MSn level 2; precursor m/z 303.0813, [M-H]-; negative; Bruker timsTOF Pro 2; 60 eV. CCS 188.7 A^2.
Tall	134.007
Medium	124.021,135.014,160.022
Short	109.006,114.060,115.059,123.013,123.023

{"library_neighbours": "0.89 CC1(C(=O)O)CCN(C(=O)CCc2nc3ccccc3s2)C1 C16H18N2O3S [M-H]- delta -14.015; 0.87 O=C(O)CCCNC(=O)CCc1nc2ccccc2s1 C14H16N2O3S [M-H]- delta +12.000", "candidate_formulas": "C15H16N2O3S (+1.4 ppm), C10H16F4N2O2S (+5.6 ppm), C9H18F2N2O5S (-6.2 ppm), C8H16F3N4O3P (-8.7 ppm); 60 CHNOPSFCl formulas within 10 ppm", "formula": "C15H16N2O3S", "precursor_ion": "C15H15N2O3S-", "fragments": "160.022 C9H6NS-, 135.014 C7H5NS-, 134.007 C7H4NS-", "groups": "carboxylic acid; amide; benzene ring; pyrrolidine; thiazole", "smiles": "O=C(O)C1CCN(C(=O)CCc2nc3ccccc3s2)C1"}
